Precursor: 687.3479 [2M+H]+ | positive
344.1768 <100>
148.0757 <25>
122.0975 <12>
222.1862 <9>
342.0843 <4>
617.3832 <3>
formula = C19H22FN3O2
precursor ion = C38H45F2N6O4+
fragments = 344.1768 C19H23FN3O2+; 148.0757 C9H10NO+
smiles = CN(C)c1ccc(C(=O)Nc2cc(F)cc(N3CCOCC3)c2)cc1
instrument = Bruker timsTOF Pro 2
collision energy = 20/40/60 eV combined
ccs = 256.0
